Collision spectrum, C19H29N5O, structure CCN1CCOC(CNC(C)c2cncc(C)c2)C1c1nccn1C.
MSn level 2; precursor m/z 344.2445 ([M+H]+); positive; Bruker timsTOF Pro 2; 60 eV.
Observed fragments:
84.081 6 C5H10N+
92.050 5 C6H6N+
93.057 8 C6H7N+
114.092 19 C6H12NO+
117.058 5 C8H7N+
120.081 100 C8H10N+
121.089 97 C8H11N+
125.071 9 C6H9N2O+
126.092 6 C7H12NO+
132.081 5 C9H10N+
147.092 3 C9H11N2+
149.108 27 C9H13N2+
CCS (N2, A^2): 183.0
